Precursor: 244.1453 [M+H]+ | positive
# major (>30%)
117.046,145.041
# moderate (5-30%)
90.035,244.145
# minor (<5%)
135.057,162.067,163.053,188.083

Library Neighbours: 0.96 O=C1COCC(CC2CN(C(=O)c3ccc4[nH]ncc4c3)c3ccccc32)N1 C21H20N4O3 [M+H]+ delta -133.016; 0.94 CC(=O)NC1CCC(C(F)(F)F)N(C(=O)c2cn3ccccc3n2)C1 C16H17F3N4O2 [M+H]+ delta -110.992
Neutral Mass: 243.1372
Formula: C14H17N3O
Precursor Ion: C14H18N3O+
Fragments: 162.067 C8H8N3O+, 145.041 C8H5N2O+, 117.046 C7H5N2+, 90.035 C6H4N+
Groups: amide; pyrimidine
Smiles: CC1(C)CC1(C)NC(=O)c1cc2cccn2cn1
Name: N-(1,2,2-trimethylcyclopropyl)pyrrolo[1,2-c]pyrimidine-3-carboxamide
Instrument: Bruker timsTOF Pro 2
Collision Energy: stepped 20/40/60 eV
Ccs: 155.0
